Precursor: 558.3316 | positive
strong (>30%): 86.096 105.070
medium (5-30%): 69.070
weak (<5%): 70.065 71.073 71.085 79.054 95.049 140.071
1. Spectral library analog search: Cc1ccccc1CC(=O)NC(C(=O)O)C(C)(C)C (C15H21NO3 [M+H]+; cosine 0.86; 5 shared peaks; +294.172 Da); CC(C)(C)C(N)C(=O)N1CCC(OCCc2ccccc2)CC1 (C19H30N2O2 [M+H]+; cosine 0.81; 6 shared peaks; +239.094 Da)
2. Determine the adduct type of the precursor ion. [M+H]+
3. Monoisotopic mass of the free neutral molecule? 557.3254
4. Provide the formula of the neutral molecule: C34H43N3O4
5. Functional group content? amide; benzene ring
6. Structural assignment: C(NC(=O)C(CCCc1ccc(-c2ccccc2)c(C)c1)CC(=O)NO)(C(=O)NC(C)c1ccccc1)C(C)(C)C
7. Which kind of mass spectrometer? Orbitrap ID-X
8. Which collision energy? 60% (normalized)
